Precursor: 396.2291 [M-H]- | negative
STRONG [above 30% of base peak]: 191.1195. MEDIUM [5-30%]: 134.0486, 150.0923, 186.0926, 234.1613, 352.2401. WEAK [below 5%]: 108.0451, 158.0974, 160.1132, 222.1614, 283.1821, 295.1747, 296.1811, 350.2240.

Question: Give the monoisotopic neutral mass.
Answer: 397.2365
Question: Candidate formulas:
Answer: C23H31N3O3 (-0.4 ppm), C13H29F2N9O3 (+0.6 ppm), C16H31N9OS (-2.1 ppm), C16H28FN9O2 (+3.5 ppm), C15H32FN5O6 (+6.8 ppm); 49 CHNOPSFCl formulas within 10 ppm
Question: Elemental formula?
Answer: C23H31N3O3
Question: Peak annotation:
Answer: 352.2401 C22H30N3O-, 350.2240 C22H28N3O-, 234.1613 C13H20N3O-, 191.1195 C11H15N2O-, 186.0926 C12H12NO-, 160.1132 C11H14N-, 150.0923 C9H12NO-, 134.0486 C7H6N2O-
Question: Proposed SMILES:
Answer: Cc1nn(CC(C)C)c(C)c1CC(=O)N1CCC(C(=O)O)(c2ccccc2)CC1
Question: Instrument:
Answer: Bruker timsTOF Pro 2
Question: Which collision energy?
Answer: 40 eV
Question: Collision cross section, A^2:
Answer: 202.5
